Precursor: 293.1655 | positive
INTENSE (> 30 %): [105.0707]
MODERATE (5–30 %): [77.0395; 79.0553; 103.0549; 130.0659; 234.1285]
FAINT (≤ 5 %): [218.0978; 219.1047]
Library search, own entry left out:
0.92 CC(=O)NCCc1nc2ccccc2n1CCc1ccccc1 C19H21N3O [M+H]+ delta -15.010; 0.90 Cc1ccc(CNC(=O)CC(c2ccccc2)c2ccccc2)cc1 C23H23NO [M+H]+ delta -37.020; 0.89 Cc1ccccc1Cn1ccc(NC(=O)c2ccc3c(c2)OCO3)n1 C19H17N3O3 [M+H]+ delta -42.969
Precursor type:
[M+H]+
Q: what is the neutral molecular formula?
C19H20N2O
What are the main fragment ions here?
130.0659 C9H8N+, 105.0707 C8H9+, 103.0549 C8H7+, 79.0553 C6H7+, 77.0395 C6H5+
Are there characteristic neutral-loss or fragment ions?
130.0659 = indolylmethyl (quinolinium); 77.0395 = phenyl
Candidate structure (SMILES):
Cc1ccccc1CN(C)C(=O)Cc1c[nH]c2ccccc12
Instrument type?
Bruker timsTOF Pro 2
Which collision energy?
40 eV
CCS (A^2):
170.6
